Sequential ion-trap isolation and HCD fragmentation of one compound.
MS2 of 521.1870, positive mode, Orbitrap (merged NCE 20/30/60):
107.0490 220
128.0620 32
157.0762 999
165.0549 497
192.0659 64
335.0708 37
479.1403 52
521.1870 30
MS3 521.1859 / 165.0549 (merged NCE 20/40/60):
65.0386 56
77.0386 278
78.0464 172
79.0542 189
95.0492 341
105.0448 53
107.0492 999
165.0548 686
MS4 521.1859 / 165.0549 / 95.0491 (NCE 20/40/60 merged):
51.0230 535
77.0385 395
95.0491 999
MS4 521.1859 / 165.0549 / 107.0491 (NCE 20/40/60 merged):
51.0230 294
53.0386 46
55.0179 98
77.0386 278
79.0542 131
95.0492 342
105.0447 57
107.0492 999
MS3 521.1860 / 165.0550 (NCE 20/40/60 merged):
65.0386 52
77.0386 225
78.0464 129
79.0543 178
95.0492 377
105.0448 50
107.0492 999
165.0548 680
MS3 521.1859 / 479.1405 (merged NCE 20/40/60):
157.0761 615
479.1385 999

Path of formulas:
C27H29N4O5S+, minus C18H20N4O2S gives C9H9O3+, minus C3H2O2 gives C6H7O+
C27H29N4O5S+, minus C18H20N4O2S gives C9H9O3+, minus C2H2O2 gives C7H7O+
C27H29N4O5S+, minus C3H6 gives C24H23N4O5S+
1. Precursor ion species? [M+H]+
2. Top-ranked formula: C27H28N4O5S
3. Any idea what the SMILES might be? CC(C)OC(=O)COc1cccc(CN(Cc2ccc(-n3cccn3)cc2)S(=O)(=O)c2cccnc2)c1
4. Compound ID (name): Taprenepag isopropyl
